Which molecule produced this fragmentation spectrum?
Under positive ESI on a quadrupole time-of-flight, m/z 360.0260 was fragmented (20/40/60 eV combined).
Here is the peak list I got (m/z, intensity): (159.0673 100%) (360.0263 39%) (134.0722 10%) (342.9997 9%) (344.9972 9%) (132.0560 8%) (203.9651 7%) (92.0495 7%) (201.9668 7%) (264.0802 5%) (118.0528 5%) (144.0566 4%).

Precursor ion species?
[M+H]+
Which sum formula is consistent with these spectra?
C15H11BrFN5
SMILES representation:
c1cccc2c1nc1n2C(c2ccc(F)c(Br)c2)NC(N)=N1
